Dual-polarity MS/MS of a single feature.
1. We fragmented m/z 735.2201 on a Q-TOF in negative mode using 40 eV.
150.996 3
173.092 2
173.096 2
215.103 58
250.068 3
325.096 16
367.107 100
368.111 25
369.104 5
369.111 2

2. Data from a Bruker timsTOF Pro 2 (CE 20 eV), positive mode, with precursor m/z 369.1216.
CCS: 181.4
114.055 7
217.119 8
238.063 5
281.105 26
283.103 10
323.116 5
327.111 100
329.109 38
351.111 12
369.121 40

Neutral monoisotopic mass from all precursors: 368.1137 from 735.2201 as [2M-H]-, 368.1143 from 369.1216 as [M+H]+.
formula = C17H21ClN2O5
fragments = from the [2M-H]- precursor, 367.107 C17H20ClN2O5-, 325.096 C15H18ClN2O4-, 215.103 C9H15N2O4-
smiles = C(C)(=O)N(CC(=O)O)CC1CN(C(=O)Cc2cccc(Cl)c2)CCO1
